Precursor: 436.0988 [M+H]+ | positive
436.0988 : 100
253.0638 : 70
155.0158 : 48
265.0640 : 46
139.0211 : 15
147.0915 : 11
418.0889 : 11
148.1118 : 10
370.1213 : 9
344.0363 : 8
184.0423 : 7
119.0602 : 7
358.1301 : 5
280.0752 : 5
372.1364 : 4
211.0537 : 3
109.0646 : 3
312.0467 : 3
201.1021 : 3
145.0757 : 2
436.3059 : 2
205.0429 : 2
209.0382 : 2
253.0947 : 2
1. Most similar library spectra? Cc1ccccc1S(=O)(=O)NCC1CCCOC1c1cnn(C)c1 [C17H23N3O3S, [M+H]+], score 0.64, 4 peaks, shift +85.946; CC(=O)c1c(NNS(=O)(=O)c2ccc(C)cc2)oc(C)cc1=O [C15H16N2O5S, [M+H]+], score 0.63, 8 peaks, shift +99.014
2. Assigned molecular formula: C19H21N3O5S2
3. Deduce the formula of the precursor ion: C19H22N3O5S2+
4. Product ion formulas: 418.0889 C19H20N3O4S2+, 344.0363 C12H14N3O5S2+, 280.0752 C12H14N3O3S+, 265.0640 C12H13N2O3S+, 253.0638 C11H13N2O3S+, 184.0423 C8H10NO2S+, 155.0158 C7H7O2S+, 139.0211 C7H7OS+
5. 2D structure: Cc1ccc(S(=O)(=O)Cc2noc(CCNS(=O)(=O)c3ccc(C)cc3)n2)cc1
6. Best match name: 4-METHYL-N-(2-{3-[(4-METHYLBENZENESULFONYL)METHYL]-1,2,4-OXADIAZOL-5-YL}ETHYL)BENZENE-1-SULFONAMIDE
7. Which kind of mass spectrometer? Orbitrap ID-X
8. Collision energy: NCE 20
